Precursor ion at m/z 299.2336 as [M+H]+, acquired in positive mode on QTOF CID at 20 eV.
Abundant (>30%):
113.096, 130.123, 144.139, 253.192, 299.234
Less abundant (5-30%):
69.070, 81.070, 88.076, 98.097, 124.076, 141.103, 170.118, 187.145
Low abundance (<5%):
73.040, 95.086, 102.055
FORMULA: C16H30N2O3
SMILES: CCOC1CC(CCNC(=O)NC2CC(C)OC(C)C2)C1
